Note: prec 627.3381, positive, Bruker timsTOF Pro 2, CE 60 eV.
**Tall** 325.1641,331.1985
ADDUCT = [2M+Na]+
NEUTRAL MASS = 302.1743
FORMULA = C16H22N4O2
FRAGMENTS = 325.1641 C16H22N4NaO2+
